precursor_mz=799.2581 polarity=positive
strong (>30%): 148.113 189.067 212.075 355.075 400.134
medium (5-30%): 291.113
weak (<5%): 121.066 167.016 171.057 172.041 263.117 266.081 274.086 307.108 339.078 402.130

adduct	[2M+H]+
formula	C20H21N3O4S
fragments	291.113 C18H15N2O2+; 274.086 C18H12NO2+; 212.075 C10H14NO2S+; 189.067 C10H9N2O2+; 172.041 C10H6NO2+
rdbe	12
smiles	CC(NC(=O)c1cc(O)nc2ccccc12)c1ccc(S(=O)(=O)N(C)C)cc1
instrument	Bruker timsTOF Pro 2
collision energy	60 eV
ccs	281.5
